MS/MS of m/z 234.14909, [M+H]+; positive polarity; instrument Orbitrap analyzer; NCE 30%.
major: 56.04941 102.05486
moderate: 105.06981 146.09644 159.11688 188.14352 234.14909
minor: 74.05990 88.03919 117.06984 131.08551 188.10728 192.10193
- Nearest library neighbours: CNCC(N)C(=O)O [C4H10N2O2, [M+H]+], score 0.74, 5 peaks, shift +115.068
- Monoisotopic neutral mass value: 233.1416
- Molecular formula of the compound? C14H19NO2
- Identify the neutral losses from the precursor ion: CH2O2 (formic acid (or H2O + CO)) to 188.14352; C2H5NO2 (glycine) to 159.11688
- What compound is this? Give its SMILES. Cc1ccccc1C1CC(C)N(CC(=O)O)C1
